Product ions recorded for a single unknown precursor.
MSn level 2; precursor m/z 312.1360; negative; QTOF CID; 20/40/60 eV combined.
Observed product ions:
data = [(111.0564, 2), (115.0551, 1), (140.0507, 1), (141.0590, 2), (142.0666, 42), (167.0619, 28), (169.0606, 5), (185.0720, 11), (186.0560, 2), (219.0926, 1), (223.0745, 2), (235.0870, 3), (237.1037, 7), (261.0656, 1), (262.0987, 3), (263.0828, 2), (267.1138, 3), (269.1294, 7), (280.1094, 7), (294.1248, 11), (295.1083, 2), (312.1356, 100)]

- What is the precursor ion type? [M-H]-
- Best-fit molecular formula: C17H19N3O3
- Give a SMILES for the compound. COC1CC(C(N)=O)N(C(=O)c2ccc(-c3ccccc3)[nH]2)C1
